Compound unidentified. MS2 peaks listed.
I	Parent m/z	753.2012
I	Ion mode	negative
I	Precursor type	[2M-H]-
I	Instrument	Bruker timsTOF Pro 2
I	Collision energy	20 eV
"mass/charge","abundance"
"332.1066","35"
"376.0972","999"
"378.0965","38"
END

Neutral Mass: 377.1045
Precursor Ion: C34H37N6O10S2-
Fragments: 376.0972 C17H18N3O5S-
Formula: C17H19N3O5S
Rdbe: 10
Groups: carboxylic acid, aniline nitrogen, sulfonamide, benzene ring, pyrazole
Smiles: O=C(O)c1cccc2c1N(S(=O)(=O)c1cnn(C3CCOCC3)c1)CC2
